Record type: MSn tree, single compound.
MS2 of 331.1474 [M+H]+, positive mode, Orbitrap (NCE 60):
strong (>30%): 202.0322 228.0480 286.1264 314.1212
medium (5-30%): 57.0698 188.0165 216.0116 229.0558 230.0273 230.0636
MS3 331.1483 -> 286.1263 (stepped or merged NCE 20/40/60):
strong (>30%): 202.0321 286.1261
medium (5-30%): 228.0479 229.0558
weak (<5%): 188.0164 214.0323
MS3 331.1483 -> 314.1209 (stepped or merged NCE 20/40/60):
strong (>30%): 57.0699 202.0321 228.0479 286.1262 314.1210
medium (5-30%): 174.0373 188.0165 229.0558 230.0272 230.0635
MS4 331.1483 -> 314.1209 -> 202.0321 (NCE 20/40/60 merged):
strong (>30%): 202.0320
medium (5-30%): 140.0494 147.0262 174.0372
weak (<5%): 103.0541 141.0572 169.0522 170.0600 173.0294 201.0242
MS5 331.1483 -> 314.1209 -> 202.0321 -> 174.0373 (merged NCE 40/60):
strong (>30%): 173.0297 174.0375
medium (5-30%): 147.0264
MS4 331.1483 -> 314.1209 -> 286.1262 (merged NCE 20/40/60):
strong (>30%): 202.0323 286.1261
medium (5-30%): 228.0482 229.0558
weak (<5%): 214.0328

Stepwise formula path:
C18H23N2O2S+ -(CH3NO)-> C17H20NOS+
C18H23N2O2S+ -(H3N)-> C18H20NO2S+ -(C7H12O)-> C11H8NOS+ -(CO)-> C10H8NS+
C18H23N2O2S+ -(H3N)-> C18H20NO2S+ -(CO)-> C17H20NOS+
1. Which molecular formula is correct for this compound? C18H22N2O2S
2. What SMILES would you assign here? c1(C2NC(=O)c3c(sc4c3CCC(C(C)(C)C)C4)N2)ccco1
3. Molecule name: 7-tert-butyl-2-(furan-2-yl)-1,2,5,6,7,8-hexahydro[1]benzothieno[2,3-d]pyrimidin-4-ol
